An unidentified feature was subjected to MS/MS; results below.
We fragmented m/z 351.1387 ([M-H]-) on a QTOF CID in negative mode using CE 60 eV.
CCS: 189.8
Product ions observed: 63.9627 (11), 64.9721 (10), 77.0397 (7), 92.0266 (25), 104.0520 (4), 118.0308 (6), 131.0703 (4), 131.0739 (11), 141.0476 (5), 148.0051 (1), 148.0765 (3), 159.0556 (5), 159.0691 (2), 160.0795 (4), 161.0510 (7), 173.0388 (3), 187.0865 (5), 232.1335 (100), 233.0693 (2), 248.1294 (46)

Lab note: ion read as [M-H]-, so M = 351.1387 + 1.0073 = 352.1460 Da.
We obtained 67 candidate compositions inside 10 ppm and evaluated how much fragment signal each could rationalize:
C17H24N2O4S +0.8 ppm, 100%
C12H25ClN6O2S +3.3 ppm, 94%
C11H25N6O3PS +3.8 ppm, 99%
C10H21FN8O3S +5.2 ppm, 99%
Given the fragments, C17H24N2O4S is the most plausible formula (+0.8 ppm; RDBE 7).
Observed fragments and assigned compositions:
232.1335 C14H18NO2-, loss of C3H5NO2S
148.0765 C9H10NO-, loss of C8H13NO3S
131.0739 C9H9N-, loss of C8H14NO4S
92.0266 C6H4O-, loss of C11H19N2O3S
77.0397 C6H5-, loss of C11H18N2O4S
64.9721 HO2S-, loss of C17H22N2O2
63.9627 O2S-, loss of C17H23N2O2
Conclusion: 4-(cyclopropylsulfamoyl)-N-ethyl-N-[(oxolan-2-yl)methyl]benzamide, C17H24N2O4S, CCN(CC1CCCO1)C(=O)c1ccc(S(=O)(=O)NC2CC2)cc1.
